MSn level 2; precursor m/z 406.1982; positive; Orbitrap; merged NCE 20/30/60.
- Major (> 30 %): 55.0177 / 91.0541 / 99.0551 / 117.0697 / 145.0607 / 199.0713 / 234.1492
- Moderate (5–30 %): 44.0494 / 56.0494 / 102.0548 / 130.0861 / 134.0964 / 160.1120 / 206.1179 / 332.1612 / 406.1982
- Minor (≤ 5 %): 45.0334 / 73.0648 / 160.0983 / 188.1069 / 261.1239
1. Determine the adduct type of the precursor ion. [M+H]+
2. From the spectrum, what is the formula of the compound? C20H27N3O6
3. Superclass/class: Organic acids and derivatives > Carboxylic acids and derivatives > Amino acids, peptides, and analogues
4. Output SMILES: CCOC(=O)C(CCc1ccccc1)NC(C)C(=O)N1C(=O)N(C)CC1C(=O)O
5. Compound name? imidapril
